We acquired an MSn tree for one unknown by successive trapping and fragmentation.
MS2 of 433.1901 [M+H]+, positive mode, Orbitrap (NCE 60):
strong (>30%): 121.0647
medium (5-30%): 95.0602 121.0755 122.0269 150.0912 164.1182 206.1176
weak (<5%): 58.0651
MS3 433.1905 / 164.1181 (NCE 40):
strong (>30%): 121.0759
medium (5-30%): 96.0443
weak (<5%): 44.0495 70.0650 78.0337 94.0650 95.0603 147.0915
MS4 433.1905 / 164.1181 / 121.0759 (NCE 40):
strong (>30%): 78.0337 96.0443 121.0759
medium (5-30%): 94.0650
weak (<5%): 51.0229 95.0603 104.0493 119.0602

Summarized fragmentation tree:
C21H29N4O4S+, minus C12H15NO4S gives C9H14N3+, minus C2H5N gives C7H9N2+
{"formula": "C21H28N4O4S", "smiles": "COc1ccc(CC(=O)NCCCS(=O)(=O)N2CCN(c3ccccn3)CC2)cc1"}
